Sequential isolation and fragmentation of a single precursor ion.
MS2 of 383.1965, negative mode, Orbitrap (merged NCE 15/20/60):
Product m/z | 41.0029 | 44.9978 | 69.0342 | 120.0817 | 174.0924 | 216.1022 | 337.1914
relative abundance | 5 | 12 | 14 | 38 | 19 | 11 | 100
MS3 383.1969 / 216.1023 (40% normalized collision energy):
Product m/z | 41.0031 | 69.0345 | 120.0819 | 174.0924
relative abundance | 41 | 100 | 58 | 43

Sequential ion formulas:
C22H27N2O4-, minus C9H13NO2 gives C13H14NO2-
- Ionized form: [M+HCOO]-
- Molecular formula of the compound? C21H26N2O2
- Enter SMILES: Cc1ccc(NC(=O)CCCC(=O)Nc2ccc(C)c(C)c2)cc1C
